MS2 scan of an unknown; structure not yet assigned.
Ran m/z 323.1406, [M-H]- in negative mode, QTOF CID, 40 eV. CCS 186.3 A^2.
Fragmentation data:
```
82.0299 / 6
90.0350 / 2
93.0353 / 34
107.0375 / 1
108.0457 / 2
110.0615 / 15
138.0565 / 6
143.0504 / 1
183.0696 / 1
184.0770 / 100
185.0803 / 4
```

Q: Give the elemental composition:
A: C19H20N2O3
Q: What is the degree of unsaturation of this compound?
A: 11
Q: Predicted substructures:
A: amide; lactam; benzene ring
Q: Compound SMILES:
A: O=C(CCC1CCC(=O)N1)Nc1cccc(Oc2ccccc2)c1
